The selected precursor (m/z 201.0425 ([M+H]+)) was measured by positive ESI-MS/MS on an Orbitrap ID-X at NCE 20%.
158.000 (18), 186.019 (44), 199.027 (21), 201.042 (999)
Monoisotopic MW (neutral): 200.0353. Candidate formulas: C8H9ClN2O2 (-0.2 ppm), C7H9N2O3P (+0.7 ppm), C6H5FN4O3 (+3.3 ppm), C4H7F3N4S (+4.4 ppm); 5 CHNOPSFCl formulas within 5 ppm. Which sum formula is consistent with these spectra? C8H9ClN2O2. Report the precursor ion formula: C8H10ClN2O2+. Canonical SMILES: CN(C)c1ncc(C(=O)O)cc1Cl.
